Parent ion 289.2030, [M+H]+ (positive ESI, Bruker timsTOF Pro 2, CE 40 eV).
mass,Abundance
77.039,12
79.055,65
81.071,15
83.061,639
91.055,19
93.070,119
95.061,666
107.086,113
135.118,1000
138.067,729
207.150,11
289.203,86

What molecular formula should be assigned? C16H24N4O
What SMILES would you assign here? Cn1cc(CNC(=O)NC23CC4CC(CC(C4)C2)C3)cn1
Molecule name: 1-(adamantan-1-yl)-3-[(1-methyl-1H-pyrazol-4-yl)methyl]urea
